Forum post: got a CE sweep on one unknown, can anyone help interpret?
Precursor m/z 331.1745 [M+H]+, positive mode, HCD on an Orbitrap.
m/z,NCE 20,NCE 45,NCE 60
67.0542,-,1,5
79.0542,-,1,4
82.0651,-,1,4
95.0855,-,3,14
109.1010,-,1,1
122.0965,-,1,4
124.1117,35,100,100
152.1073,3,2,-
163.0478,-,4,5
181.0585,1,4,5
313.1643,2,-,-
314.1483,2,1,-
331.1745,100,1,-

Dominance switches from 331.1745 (C15H22F3N4O+) to 124.1117 (C8H14N+) across the collision energy range.
What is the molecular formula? C15H21F3N4O
Identify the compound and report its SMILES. Cn1nc(CNC(=O)C23CCCCC2NCC3)cc1C(F)(F)F
Chemical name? rac-(3aR,7aS)-N-{[1-methyl-5-(trifluoromethyl)-1H-pyrazol-3-yl]methyl}-octahydro-1H-indole-3a-carboxamide
